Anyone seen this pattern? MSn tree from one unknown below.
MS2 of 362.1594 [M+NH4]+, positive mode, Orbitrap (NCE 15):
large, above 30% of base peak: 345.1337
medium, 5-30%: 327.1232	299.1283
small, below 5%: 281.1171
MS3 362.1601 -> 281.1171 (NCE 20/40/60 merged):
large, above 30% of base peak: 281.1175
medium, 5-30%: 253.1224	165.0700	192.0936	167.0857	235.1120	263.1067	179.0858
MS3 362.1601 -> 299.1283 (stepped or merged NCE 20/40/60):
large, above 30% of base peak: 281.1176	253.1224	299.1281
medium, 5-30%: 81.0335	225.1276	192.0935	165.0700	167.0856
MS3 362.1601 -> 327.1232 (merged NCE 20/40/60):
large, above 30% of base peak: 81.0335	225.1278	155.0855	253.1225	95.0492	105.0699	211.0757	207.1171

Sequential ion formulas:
C19H24NO6+ -(CH7NO3)-> C18H17O3+
C19H24NO6+ -(CH5NO2)-> C18H19O4+
C19H24NO6+ -(H5NO)-> C19H19O5+
FORMULA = C19H20O6
SMILES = CC1C(O)C2OC(=O)C3=C2C(CCC3)C12CC(c1ccoc1)OC2=O
NAME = Teucrin A
